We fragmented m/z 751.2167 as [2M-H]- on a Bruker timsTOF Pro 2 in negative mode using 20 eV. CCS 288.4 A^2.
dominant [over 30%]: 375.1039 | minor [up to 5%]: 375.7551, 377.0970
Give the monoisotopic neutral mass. 376.1118
Anyone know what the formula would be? C16H17FN6O2S
